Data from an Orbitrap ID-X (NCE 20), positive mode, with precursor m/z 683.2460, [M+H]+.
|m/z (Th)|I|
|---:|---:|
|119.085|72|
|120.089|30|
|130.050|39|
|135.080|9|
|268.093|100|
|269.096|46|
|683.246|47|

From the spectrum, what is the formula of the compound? C35H42N2O8S2
Deduce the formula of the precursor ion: C35H43N2O8S2+
Write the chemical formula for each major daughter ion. 119.085 C9H11+
Detected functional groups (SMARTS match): carboxylic acid, aniline nitrogen, sulfonic acid, benzene ring
What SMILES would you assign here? CCN1C(=CC=CC=CC=CC2=[N+](CCCCCC(=O)O)c3ccc(S(=O)(=O)O)cc3C2(C)C)C(C)(C)c2cc(S(=O)(=O)[O-])ccc21
